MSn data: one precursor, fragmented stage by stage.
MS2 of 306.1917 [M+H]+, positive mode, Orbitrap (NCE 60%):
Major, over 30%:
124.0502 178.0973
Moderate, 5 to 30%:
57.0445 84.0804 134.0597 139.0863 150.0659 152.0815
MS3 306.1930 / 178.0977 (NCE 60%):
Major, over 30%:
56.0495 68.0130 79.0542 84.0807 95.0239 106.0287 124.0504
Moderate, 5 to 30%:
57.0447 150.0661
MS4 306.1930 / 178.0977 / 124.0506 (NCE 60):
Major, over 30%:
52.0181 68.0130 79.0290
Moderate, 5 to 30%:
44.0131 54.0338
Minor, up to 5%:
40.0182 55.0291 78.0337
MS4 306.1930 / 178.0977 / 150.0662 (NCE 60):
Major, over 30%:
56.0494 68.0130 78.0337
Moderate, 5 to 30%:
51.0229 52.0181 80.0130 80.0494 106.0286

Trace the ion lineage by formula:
C15H24N5O2+, minus C6H12N2O gives C9H12N3O+, minus C4H6 gives C5H6N3O+
C15H24N5O2+, minus C6H12N2O gives C9H12N3O+, minus C2H4 gives C7H8N3O+
{"formula": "C15H23N5O2", "smiles": "CCOc1cc(N2CCC(N3CCCNC3=O)CC2)ncn1"}
